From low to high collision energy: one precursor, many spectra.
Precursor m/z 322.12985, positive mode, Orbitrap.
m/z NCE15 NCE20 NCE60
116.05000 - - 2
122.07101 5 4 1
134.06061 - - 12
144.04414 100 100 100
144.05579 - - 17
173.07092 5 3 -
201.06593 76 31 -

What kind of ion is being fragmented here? [M+H]+
Which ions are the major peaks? 144.05579 C8H6N3+, 144.04414 C9H6NO+
Which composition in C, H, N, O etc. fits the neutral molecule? C17H15N5O2
Can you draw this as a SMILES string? Cn1cccc1-c1noc(CNC(=O)c2ccc3[nH]ccc3c2)n1
